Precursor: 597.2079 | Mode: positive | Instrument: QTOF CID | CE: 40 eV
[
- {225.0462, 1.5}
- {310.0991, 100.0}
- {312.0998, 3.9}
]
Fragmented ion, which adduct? [2M+Na]+
Determine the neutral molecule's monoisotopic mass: 287.1092
Molecular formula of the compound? C15H17N3OS
Which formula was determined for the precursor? C30H34N6NaO2S2+
Predicted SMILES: CNC(=O)C1CN(Cc2nc(-c3ccccc3)cs2)C1
What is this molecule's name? N-methyl-1-[(4-phenyl-1,3-thiazol-2-yl)methyl]azetidine-3-carboxamide
